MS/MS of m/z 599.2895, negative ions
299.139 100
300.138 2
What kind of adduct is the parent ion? [2M-H]-. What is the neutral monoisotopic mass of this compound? 300.1474. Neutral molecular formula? C17H20N2O3. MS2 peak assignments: 299.139 C17H19N2O3-. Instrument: Bruker timsTOF Pro 2. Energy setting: 20 eV. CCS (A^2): 246.5.
